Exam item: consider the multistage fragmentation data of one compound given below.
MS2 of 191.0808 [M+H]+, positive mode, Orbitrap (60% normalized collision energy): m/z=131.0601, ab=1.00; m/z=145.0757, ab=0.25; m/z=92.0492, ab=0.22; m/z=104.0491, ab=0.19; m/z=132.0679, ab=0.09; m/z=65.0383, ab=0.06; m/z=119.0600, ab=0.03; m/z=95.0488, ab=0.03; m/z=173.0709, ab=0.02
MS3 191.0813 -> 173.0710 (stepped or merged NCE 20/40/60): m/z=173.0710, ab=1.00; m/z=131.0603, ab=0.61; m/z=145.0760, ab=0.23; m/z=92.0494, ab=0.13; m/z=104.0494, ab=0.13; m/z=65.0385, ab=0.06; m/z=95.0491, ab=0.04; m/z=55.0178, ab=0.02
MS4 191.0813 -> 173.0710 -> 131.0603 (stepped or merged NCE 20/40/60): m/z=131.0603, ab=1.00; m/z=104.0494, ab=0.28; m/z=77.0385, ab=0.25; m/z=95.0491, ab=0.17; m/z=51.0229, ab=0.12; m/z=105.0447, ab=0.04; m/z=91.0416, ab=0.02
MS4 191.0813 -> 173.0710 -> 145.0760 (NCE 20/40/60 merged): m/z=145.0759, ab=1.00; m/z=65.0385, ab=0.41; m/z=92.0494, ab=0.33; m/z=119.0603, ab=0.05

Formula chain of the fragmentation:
C10H11N2O2+ -(H2O)-> C10H9N2O+ -(C2H2O)-> C8H7N2+
C10H11N2O2+ -(H2O)-> C10H9N2O+ -(CO)-> C9H9N2+
Neutral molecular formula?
C10H10N2O2
Assigned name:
Procodazole
Molecular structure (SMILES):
O=C(O)CCc1nc2ccccc2[nH]1
